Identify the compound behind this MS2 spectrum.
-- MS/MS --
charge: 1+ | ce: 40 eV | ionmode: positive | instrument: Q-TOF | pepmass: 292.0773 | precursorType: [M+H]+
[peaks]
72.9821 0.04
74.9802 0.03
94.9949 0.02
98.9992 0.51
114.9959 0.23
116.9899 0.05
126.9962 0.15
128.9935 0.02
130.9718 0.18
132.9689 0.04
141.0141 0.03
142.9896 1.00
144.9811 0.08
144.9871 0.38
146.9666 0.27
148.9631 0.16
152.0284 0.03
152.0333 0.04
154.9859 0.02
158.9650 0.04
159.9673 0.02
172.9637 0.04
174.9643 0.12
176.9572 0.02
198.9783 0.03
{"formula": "C12H18ClNO3S", "smiles": "CCCNS(=O)(=O)c1cc(Cl)ccc1OCCC", "name": "5-chloro-2-propoxy-N-propylbenzene-1-sulfonamide"}
